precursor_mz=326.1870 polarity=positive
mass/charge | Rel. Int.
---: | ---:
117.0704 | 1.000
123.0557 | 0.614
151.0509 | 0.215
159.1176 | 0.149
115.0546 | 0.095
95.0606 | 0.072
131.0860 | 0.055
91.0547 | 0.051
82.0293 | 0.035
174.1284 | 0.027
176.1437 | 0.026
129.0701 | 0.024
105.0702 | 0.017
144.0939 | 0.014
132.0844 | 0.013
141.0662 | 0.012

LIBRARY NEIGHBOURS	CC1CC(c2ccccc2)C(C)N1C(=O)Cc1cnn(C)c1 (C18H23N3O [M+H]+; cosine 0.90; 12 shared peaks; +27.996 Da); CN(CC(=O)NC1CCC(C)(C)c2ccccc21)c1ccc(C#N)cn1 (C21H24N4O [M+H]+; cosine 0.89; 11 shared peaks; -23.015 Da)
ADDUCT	[M+H]+
NEUTRAL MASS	325.1790
CANDIDATE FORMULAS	C19H23N3O2 (+2.1 ppm), C14H23F4N3O (+6.1 ppm), C15H29ClFNO3 (-7.0 ppm), C16H27N3O2S (-8.2 ppm), C17H22F3N3 (+9.7 ppm); 27 CHNOPSFCl formulas within 10 ppm
FORMULA	C19H23N3O2
FRAGMENTS	151.0509 C7H7N2O2+; 123.0557 C6H7N2O+; 117.0704 C9H9+
NAME	5,6-dimethyl-3-(1-propyl-1,2,3,4-tetrahydroisoquinoline-2-carbonyl)-1,2-dihydropyrazin-2-one
SMILES	CCCC1c2ccccc2CCN1C(=O)c1nc(C)c(C)[nH]c1=O
INSTRUMENT	Bruker timsTOF Pro 2
COLLISION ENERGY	40 eV
CCS	178.8
